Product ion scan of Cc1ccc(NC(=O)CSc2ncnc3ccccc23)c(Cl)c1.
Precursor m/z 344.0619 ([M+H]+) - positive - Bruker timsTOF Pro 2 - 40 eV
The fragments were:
	270.0798(5%)
	177.0487(44%) "C9H9N2S+"
	175.0331(18%) "C9H7N2S+"
	163.0331(56%) "C8H7N2S+"
	162.0252(8%) "C8H6N2S+"
	154.0424(24%) "C8H9ClN+"
	147.0685(13%)
	147.0558(9%)
	144.0688(100%)
	140.0268(6%) "C7H7ClN+"
	129.0449(5%) "C8H5N2+"
	119.0734(6%) "C8H9N+"
	117.0575(4%) "C8H7N+"
	91.0543(3%) "C7H7+"
Ion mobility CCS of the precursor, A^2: 182.5
